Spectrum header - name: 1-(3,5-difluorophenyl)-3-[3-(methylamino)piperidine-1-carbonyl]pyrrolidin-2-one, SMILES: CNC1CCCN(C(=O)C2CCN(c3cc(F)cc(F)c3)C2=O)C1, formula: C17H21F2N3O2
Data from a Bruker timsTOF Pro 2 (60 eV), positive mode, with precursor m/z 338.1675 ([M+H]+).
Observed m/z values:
#Product m/z | I(rel) | Annotation
84.0814 | 100 | C5H10N+
224.0530 | 57 | C11H8F2NO2+
140.0312 | 36 | C7H4F2N+
168.0629 | 27 | C9H8F2N+
153.0397 | 23 | C8H5F2N+
196.0574 | 16 | C10H8F2NO+
113.0201 | 9 | C6H3F2+
148.0565 | 7 | 
110.0607 | 6 | 
141.0521 | 5 | C8H7F2+
166.0469 | 4 | C9H6F2N+
156.0262 | 4 | C7H4F2NO+
127.0360 | 3 | C7H5F2+
82.0660 | 3 | C5H8N+
156.0624 | 3 | C8H8F2N+
121.0454 | 2 | 
Collision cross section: 177.3
